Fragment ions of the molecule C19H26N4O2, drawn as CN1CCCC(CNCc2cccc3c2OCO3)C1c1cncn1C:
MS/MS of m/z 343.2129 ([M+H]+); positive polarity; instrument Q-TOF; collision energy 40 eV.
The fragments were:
83.061 10 "C4H7N2+"; 84.082 4 "C5H10N+"; 95.061 6 "C5H7N2+"; 97.077 4 "C5H9N2+"; 98.097 43 "C6H12N+";
108.081 3 "C7H10N+"; 109.077 3 "C6H9N2+"; 110.097 20 "C7H12N+"; 121.077 3 "C7H9N2+"; 122.097 5 "C8H12N+";
135.045 53 "C8H7O2+"; 135.093 4 "C8H11N2+"; 137.108 2 "C8H13N2+"; 149.108 48 "C9H13N2+"; 164.072 3 "C9H10NO2+";
180.151 100 "C10H18N3+"
CCS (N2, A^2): 177.5
